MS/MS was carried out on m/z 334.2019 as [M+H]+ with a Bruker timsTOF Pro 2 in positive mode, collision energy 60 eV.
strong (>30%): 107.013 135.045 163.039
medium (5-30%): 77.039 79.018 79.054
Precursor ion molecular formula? C19H28NO4+. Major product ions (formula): 163.039 C9H7O3+; 135.045 C8H7O2+; 107.013 C6H3O2+; 79.054 C6H7+; 79.018 C5H3O+; 77.039 C6H5+. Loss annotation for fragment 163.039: C10H21NO. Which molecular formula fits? C19H27NO4. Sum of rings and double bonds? 7. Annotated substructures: amide; alcohol; benzene ring. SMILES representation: O=C(NCC(CO)CC1CCCCC1)c1ccc2c(c1)OCCO2.
